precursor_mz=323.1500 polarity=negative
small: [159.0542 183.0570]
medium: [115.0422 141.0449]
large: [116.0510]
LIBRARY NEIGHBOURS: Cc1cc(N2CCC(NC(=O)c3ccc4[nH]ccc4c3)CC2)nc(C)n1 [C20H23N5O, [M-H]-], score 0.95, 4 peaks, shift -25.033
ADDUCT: [M-H]-
CANDIDATE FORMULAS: C18H20N4O2 (-4.2 ppm), C9H22FN8O2P (-4.5 ppm), C12H26Cl2N6 (-7.2 ppm); 33 CHNOPSFCl formulas within 10 ppm
FORMULA: C18H20N4O2
PRECURSOR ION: C18H19N4O2-
RDBE: 11
NAME: N-[(2R,3S)-2-(1-methyl-1H-pyrazol-4-yl)oxan-3-yl]-1H-indole-5-carboxamide
SMILES: n1(C)cc(C2OCCCC2NC(=O)c2ccc3[nH]ccc3c2)cn1
INSTRUMENT: Bruker timsTOF Pro 2
COLLISION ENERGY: 60 eV
CCS: 181.2
